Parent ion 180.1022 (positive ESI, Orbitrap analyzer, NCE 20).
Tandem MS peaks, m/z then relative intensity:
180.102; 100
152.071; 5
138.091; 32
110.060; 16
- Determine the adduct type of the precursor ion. [M+H]+
- Enter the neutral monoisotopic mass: 179.0946
- Candidate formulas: C10H13NO2 (+1.6 ppm), C7H14FNO3 (-4.7 ppm)
- Molecular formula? C10H13NO2
- Write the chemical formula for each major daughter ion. 152.071 C8H10NO2+, 138.091 C8H12NO+, 110.060 C6H8NO+
- Precursor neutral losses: C2H4 (ethylene) to 152.071; C2H2O (ketene) to 138.091
- What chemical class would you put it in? Benzene and substituted derivatives / Anilides
- Assigned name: phenacetin
- Connectivity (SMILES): CCOc1ccc(NC(C)=O)cc1
